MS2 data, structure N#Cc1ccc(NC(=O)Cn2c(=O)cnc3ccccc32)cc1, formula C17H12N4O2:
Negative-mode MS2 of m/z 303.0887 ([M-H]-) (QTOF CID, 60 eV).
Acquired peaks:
(145.041,100) C8H5N2O-
(117.046,90) C7H5N2-
(102.035,34) C7H4N-
(131.061,31) C8H7N2-
(130.053,23) C8H6N2-
(129.045,17) C8H5N2-
(77.039,10) C6H5-
(159.056,4) C9H7N2O-
(127.030,3) C8H3N2-
(104.051,2) C7H6N-
CCS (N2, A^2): 171.1
